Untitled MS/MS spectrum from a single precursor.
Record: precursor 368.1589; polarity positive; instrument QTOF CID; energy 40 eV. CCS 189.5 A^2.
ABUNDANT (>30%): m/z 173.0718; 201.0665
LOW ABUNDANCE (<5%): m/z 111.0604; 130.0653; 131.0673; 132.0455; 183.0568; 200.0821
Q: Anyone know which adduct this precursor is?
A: [M+H]+
Q: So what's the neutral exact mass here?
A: 367.1508
Q: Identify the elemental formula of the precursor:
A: C18H21F3N3O2+
Q: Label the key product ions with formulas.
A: 201.0665 C11H9N2O2+, 200.0821 C11H10N3O+
Q: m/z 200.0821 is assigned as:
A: C11H10N3O+
Q: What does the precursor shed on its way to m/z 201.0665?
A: C7H12F3N
Q: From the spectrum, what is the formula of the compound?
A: C18H20F3N3O2
Q: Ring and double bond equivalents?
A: 9
Q: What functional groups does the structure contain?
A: amide; benzene ring; pyrimidine; trifluoromethyl
Q: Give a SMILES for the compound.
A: O=C(CCc1nc2ccccc2c(=O)[nH]1)NC1CCCC(C(F)(F)F)C1
